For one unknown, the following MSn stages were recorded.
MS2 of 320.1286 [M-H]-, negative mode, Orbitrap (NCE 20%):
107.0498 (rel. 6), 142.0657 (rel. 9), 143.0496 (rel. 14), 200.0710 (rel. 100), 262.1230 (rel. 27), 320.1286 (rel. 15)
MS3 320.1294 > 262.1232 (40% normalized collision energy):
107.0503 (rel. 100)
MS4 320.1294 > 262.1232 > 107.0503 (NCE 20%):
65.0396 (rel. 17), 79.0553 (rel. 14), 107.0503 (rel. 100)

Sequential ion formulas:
C20H18NO3- -(C2H2O2)-> C18H16NO- -(C11H9N)-> C7H7O-
formula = C20H19NO3
smiles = O=C(COc1ccc2ccccc2c1)NCCc1cccc(O)c1
name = N-[2-(3-hydroxyphenyl)ethyl]-2-(naphthalen-2-yloxy)acetamide
